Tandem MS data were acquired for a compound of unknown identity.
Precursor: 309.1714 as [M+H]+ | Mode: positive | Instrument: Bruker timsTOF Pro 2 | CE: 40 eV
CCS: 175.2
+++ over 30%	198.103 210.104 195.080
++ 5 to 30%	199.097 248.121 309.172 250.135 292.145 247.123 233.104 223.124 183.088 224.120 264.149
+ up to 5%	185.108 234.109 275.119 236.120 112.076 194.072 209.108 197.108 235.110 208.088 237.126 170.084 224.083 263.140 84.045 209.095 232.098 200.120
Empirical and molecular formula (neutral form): C18H20N4O
Connectivity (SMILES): Cc1cc(C)c2ncc(C#N)c(N3CCC(CC(N)=O)C3)c2c1
